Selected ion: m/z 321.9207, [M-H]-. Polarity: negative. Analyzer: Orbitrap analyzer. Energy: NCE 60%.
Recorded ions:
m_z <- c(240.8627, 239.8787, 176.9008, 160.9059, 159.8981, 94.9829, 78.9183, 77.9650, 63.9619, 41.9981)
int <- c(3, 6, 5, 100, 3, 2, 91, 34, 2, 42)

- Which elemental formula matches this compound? C9H10BrNO3S2
- Unsaturation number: 5
- Key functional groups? amide, sulfonamide, thiophene, aryl bromide
- Give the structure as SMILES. CC1(C(=O)NS(=O)(=O)c2cc(Br)cs2)CC1
